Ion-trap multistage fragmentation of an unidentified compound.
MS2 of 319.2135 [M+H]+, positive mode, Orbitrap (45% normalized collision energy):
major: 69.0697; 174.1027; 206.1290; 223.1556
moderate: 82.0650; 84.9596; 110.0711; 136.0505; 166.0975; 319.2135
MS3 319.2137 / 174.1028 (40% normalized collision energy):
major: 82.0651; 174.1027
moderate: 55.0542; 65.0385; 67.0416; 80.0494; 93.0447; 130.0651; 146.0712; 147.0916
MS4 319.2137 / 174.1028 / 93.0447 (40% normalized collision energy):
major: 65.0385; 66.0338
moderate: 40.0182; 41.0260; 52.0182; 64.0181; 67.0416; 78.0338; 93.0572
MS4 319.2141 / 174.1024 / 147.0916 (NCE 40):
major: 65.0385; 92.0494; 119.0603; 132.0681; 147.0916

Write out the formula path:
C17H27N4O2+, minus C7H15NO2 gives C10H12N3+, minus C5H7N gives C5H5N2+
C17H27N4O2+, minus C7H15NO2 gives C10H12N3+, minus CHN gives C9H11N2+
Formula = C17H26N4O2
Smiles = COC1CC(CNC(=O)C2CCCC2)N(c2cc(C)ncn2)C1
